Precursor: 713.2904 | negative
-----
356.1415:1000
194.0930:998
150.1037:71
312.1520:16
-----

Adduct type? [2M-H]-. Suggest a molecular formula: C19H20FN3O3. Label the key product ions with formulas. 356.1415 C19H19FN3O3-, 194.0930 C9H12N3O2-, 150.1037 C8H12N3-. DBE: 11. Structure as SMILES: O=C(O)c1cn[nH]c1C1CCCCN1C(=O)CC=Cc1ccc(F)cc1. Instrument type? Bruker timsTOF Pro 2. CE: 20/40/60 eV combined. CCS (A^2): 259.6.
